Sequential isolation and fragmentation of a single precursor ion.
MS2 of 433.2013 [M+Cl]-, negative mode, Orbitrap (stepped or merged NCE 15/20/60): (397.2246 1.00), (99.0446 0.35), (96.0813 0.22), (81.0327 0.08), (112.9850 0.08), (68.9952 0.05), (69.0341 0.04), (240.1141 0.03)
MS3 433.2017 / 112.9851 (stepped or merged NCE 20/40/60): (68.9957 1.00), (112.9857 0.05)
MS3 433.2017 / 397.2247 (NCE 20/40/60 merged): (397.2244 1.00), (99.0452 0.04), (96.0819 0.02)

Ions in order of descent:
C22H30ClN4O3-, minus ClH gives C22H29N4O3-
Formula	C22H30N4O3
Smiles	CC(C)c1ccc(Cn2nccc2NC(=O)N2CCOC3(CCCOC3)C2)cc1
